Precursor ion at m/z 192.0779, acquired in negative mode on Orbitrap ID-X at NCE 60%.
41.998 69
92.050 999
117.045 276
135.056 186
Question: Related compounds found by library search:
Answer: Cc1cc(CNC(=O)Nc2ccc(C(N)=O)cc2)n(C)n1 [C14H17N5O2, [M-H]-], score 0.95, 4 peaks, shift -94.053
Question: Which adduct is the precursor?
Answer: [M-H]-
Question: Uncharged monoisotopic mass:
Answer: 193.0851
Question: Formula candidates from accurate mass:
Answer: C9H11N3O2 (+0.3 ppm)
Question: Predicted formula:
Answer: C9H11N3O2
Question: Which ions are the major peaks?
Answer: 135.056 C7H7N2O-, 117.045 C7H5N2-, 92.050 C6H6N-
Question: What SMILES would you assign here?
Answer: NCC(=O)Nc1ccc(C(N)=O)cc1
Question: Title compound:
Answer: 4-(2-aminoacetamido)benzamide
